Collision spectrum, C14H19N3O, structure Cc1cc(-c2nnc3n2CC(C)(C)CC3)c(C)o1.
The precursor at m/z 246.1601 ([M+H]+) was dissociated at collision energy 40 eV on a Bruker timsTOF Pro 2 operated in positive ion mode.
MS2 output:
dominant (>30%) at m/z 177.091,246.161,122.061,190.099,148.085,134.072,162.103.
CCS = 159.1
